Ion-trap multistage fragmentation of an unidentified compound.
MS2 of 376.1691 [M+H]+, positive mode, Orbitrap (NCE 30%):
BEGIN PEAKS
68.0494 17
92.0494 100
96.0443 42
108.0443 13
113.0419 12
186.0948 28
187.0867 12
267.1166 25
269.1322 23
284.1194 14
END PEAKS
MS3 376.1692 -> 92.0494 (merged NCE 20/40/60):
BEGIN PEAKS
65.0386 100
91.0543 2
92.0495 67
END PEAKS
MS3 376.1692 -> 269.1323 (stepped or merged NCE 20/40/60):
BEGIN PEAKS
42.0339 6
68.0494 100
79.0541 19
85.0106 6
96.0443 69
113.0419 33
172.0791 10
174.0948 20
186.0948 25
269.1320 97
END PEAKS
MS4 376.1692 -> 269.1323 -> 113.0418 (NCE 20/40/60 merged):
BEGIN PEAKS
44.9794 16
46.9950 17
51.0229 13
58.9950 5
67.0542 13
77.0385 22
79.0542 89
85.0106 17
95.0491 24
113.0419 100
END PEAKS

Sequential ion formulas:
C19H26N3O3S+ -(C13H20N2O3S)-> C6H6N+
Formula: C19H25N3O3S. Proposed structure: Cc1nocc1CN1CCOC2(CCS(=O)(=Nc3ccccc3)CC2)C1.
